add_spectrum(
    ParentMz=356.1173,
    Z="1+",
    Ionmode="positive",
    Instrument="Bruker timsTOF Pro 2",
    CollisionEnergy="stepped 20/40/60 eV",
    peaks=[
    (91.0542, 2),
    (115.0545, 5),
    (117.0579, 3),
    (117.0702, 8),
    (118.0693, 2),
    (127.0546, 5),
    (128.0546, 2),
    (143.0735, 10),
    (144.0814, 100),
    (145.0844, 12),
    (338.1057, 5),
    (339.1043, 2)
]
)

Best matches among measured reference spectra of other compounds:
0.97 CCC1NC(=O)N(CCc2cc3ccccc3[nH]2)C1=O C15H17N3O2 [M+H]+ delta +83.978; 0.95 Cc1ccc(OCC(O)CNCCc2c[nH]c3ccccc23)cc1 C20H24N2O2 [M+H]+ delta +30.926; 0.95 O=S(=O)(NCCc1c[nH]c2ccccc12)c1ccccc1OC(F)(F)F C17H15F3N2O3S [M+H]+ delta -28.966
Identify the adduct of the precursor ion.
[M+H]+
Which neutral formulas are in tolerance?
C17H14F5N3 (-2.2 ppm), C16H21NO6S (+3.0 ppm), C19H18ClN3O2 (+3.6 ppm), C12H23FN3O4PS (-8.6 ppm), C16H18FNO7 (+9.3 ppm); 82 CHNOPSFCl formulas within 10 ppm
Give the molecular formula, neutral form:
C19H18ClN3O2
What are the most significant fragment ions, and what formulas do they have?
338.1057 C19H17ClN3O+; 144.0814 C10H10N+; 143.0735 C10H9N+; 127.0546 C10H7+; 115.0545 C9H7+
Functional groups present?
amide, benzene ring, indole, aryl chloride
In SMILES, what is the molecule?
Cc1ccc(NC(=O)C(=O)NCCc2c[nH]c3ccccc23)cc1Cl
